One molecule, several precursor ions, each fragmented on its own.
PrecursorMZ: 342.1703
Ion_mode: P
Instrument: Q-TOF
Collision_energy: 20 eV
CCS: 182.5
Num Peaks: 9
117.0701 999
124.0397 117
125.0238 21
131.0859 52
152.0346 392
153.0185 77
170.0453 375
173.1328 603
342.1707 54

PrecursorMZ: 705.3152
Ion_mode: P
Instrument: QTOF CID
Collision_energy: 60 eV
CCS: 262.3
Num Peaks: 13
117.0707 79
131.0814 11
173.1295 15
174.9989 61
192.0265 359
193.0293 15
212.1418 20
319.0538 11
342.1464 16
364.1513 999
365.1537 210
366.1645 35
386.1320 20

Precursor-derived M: 341.1630 from 342.1703 as [M+H]+; 341.1630 from 705.3152 as [2M+Na]+.
Question: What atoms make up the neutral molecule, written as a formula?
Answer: C20H23NO4
Question: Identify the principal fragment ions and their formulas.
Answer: from the [2M+Na]+ precursor, 364.1513 C20H23NNaO4+; 192.0265 C7H7NNaO4+; 117.0707 C9H9+
Question: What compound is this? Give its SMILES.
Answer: CC(C)C1CCc2ccccc2C1NC(=O)c1ccoc1CC(=O)O
